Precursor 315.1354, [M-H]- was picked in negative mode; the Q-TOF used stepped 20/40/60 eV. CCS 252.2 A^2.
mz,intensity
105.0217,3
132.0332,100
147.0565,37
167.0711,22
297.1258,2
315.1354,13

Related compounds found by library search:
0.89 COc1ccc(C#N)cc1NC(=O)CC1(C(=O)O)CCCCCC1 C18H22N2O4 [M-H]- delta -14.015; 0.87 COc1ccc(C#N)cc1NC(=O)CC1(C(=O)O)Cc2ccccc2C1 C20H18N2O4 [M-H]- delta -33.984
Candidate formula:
C17H20N2O4
Top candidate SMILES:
COc1ccc(C#N)cc1NC(=O)CC1(C(=O)O)CCCCC1
